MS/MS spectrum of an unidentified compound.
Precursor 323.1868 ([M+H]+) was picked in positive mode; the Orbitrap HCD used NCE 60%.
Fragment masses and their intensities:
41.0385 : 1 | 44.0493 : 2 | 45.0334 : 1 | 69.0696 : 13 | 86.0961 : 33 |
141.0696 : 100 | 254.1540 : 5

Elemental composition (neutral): C19H22N4O
Structure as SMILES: CC(C)C(Cn1ccnn1)NC(=O)Cc1cccc2ccccc12
